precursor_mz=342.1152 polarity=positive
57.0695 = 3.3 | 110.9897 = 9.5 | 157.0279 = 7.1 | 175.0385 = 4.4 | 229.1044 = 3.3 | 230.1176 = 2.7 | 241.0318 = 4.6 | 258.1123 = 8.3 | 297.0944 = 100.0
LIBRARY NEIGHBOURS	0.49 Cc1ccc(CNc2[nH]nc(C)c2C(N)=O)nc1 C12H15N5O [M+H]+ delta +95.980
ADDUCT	[M+H]+
FORMULA	C19H19NO3S
PRECURSOR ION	C19H20NO3S+
FRAGMENTS	297.0944 C18H17O2S+; 258.1123 C15H16NO3+; 241.0318 C14H9O2S+; 157.0279 C10H5O2+; 110.9897 C5H3OS+; 57.0695 C4H9+
SMILES	CC(C)(C)c1ccc(C2NC(=O)C(O)=C2C(=O)c2cccs2)cc1
INSTRUMENT	Orbitrap ID-X
COLLISION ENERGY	NCE 20
